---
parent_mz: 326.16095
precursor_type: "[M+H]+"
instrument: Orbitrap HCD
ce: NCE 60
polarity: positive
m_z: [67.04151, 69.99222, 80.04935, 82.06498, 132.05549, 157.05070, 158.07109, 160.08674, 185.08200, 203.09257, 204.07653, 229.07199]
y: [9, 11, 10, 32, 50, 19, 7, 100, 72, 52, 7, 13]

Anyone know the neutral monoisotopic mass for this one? 325.1539
Assign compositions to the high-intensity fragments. 203.09257 C10H11N4O+; 185.08200 C10H9N4+; 160.08674 C9H10N3+; 132.05549 C7H6N3+; 82.06498 C5H8N+
Name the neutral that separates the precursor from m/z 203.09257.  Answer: C7H9NO
So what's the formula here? C17H19N5O2
Substructure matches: amide; imidazole
Inferred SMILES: CC(C)(C)c1cc(NC(=O)c2ccc3nc(C4CC4)cn3n2)on1
Proper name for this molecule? N-(3-tert-butyl-1,2-oxazol-5-yl)-2-cyclopropylimidazo[1,2-b]pyridazine-6-carboxamide
